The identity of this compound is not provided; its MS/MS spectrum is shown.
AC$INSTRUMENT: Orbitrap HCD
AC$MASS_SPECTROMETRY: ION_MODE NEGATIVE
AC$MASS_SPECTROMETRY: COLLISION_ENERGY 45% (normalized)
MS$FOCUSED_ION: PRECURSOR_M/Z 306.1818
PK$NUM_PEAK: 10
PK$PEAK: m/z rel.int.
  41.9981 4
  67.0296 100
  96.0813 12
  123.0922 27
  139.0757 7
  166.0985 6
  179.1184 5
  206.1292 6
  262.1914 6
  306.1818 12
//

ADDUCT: [M-H]-
NEUTRAL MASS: 307.1896
PRECURSOR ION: C16H24N3O3-
FRAGMENTS: 262.1914 C15H24N3O-; 206.1292 C11H16N3O-; 166.0985 C8H12N3O-; 139.0757 C8H11O2-; 123.0922 C7H11N2-; 96.0813 C6H10N-; 67.0296 C3H3N2-; 41.9981 CNO-
NEUTRAL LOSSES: CO2 (carbon dioxide) to 262.1914
DIAGNOSTIC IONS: 41.9981 = cyanate
FORMULA: C16H25N3O3
RDBE: 6
GROUPS: carboxylic acid, amide, pyrazole
SMILES: CC(C)(C)n1cc(C(=O)NC2(C(=O)O)CCCCCC2)cn1
